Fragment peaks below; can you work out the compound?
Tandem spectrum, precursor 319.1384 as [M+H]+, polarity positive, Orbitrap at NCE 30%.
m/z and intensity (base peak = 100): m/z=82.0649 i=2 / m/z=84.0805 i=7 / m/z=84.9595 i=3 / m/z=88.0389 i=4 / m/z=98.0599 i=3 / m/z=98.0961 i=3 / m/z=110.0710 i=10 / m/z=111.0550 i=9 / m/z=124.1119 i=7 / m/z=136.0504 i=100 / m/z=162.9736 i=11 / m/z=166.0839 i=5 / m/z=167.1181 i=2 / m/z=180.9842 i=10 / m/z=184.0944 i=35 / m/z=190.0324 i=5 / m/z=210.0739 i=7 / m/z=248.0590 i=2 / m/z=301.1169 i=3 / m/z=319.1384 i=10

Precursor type [M+H]+; M(neutral) = 319.1384 - 1.0073 = 318.1311 Da.
Of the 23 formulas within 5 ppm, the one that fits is C13H17F3N4O2 (+2.4 ppm, RDBE 6).
Subformula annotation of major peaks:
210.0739 C8H11F3NO2+, loss of C5H7N3
184.0944 C7H13F3NO+, loss of C6H5N3O
166.0839 C7H11F3N+, loss of C6H7N3O2
136.0504 C6H6N3O+, loss of C7H12F3NO
111.0550 C5H7N2O+, loss of C8H11F3N2O
110.0710 C5H8N3+, loss of C8H10F3NO2
84.0805 C5H10N+, loss of C8H8F3N3O2
Rough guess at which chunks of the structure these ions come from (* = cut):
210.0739 *C(=O)N1CCCC(O)(C(F)(F)F)CC1
184.0944 *N1CCCC(O)(C(F)(F)F)CC1
166.0839 *N1CCCC(*)(C(F)(F)F)CC1
136.0504 *C(=O)Nc1ccnc(C)n1
Matched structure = 4-hydroxy-N-(2-methylpyrimidin-4-yl)-4-(trifluoromethyl)azepane-1-carboxamide, C13H17F3N4O2, Cc1nccc(NC(=O)N2CCCC(O)(C(F)(F)F)CC2)n1
